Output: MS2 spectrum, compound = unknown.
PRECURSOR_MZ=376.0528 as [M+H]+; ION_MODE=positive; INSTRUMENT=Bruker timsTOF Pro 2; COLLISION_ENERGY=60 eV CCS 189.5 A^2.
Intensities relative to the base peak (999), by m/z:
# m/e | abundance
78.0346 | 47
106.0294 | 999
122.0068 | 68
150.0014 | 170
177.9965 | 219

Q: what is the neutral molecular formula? C17H14ClN3O3S
Predicted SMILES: CN(C)C(=O)c1ccc(Cl)c(NC(=O)c2csc(-c3ccco3)n2)c1
Name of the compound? N-[2-chloro-5-(dimethylcarbamoyl)phenyl]-2-(furan-2-yl)-1,3-thiazole-4-carboxamide
